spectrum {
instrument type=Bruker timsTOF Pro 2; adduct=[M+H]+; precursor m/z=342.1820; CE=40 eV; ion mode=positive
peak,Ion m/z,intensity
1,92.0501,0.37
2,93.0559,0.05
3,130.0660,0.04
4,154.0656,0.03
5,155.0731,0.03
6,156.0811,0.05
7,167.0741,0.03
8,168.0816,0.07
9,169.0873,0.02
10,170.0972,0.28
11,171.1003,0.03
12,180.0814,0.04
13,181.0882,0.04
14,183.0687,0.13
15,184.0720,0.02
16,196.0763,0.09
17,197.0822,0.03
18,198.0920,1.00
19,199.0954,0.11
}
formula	C19H23N3O3
smiles	COC1CC(C(N)=O)N(Cc2ccccc2OCc2ccccn2)C1
